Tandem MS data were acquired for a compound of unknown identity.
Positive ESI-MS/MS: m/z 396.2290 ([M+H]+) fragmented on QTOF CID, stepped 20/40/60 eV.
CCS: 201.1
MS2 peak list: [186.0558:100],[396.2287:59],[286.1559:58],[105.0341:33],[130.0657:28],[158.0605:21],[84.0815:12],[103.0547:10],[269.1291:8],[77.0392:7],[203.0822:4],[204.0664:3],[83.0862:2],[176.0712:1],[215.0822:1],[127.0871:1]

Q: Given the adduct [M+H]+, what is the neutral mass? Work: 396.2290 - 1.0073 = 395.2217 Da.
53 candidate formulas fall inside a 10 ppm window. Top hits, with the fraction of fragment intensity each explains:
C20H30FN3O4 -0.8 ppm, 42%
C23H29N3O3 +2.1 ppm, 100%
C18H30ClN7O +4.3 ppm, 99%
C17H30N7O2P +4.7 ppm, 96%
C16H26FN9O2 +6.0 ppm, 96%
Most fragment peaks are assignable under C23H29N3O3, so it is kept (+2.1 ppm, RDBE 11).
Main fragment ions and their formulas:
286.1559 C16H20N3O2+, loss of C7H10O
269.1291 C16H17N2O2+, loss of C7H13NO
203.0822 C11H11N2O2+, loss of C12H19NO
186.0558 C11H8NO2+, loss of C12H22N2O
158.0605 C10H8NO+, loss of C13H22N2O2
130.0657 C9H8N+, loss of C14H22N2O3
105.0341 C7H5O+, loss of C16H25N3O2
84.0815 C5H10N+, loss of C18H20N2O3; tetrahydropyridinium (piperidine type)
77.0392 C6H5+, loss of C17H25N3O3; phenyl
The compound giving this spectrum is 2-cyclopentyl-N-[1-(2-methyl-5-phenyl-1,3-oxazole-4-carbonyl)piperidin-4-yl]acetamide, C23H29N3O3, SMILES Cc1nc(C(=O)N2CCC(NC(=O)CC3CCCC3)CC2)c(-c2ccccc2)o1.
